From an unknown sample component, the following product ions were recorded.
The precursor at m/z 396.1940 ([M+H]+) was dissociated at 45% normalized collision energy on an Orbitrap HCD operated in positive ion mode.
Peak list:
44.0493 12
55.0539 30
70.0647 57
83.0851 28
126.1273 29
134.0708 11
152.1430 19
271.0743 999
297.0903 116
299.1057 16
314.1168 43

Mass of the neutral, [M+H]+ basis: 396.1940 - 1.0073 = 395.1867 Da
Of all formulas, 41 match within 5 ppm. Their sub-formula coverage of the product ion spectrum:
C16H27F2N3O6 -0.2 ppm, 99%
C20H22FN7O -0.7 ppm, 100%
C22H26ClN5 -2.4 ppm, 100%
C19H29N3O4S -2.9 ppm, 100%
Rather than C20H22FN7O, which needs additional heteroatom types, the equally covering C22H26ClN5 is selected (-2.4 ppm, RDBE 12).
Annotated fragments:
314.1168 C16H17ClN5+, loss of C6H10
297.0903 C16H14ClN4+, loss of C6H13N
271.0743 C14H12ClN4+, loss of C8H15N
70.0647 C4H8N+, loss of C18H19ClN4
Fragmentation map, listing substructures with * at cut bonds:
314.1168 *N1CCN(c2nccn3nc(-c4ccc(Cl)cc4)cc23)CC1
297.0903 *CCN(CC*)c1nccn2nc(-c3ccc(Cl)cc3)cc12
This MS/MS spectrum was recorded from c1cc(Cl)ccc1-c1cc2c(N3CCN(C4CCCCC4)CC3)nccn2n1, which has the formula C22H26ClN5.
